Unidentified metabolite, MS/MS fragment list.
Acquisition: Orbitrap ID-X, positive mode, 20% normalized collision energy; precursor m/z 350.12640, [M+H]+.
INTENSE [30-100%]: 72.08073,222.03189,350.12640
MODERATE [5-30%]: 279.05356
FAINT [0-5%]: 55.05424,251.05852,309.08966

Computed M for [M+H]+: 350.12640 - 1.0073 = 349.1191
Formula: C17H20ClN3O3, -0.6 ppm, RDBE 9 (one of 34 candidates at 5 ppm).
Diagnostic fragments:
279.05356 C13H12ClN2O3+, loss of C4H9N
251.05852 C12H12ClN2O2+, loss of C5H9NO
222.03189 C11H9ClNO2+, loss of C6H12N2O
72.08073 C4H10N+, loss of C13H11ClN2O3
The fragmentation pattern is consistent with CC1(C)CNC(=O)CN1C(=O)c1cc(N2CCCC2=O)ccc1Cl, formula C17H20ClN3O3.
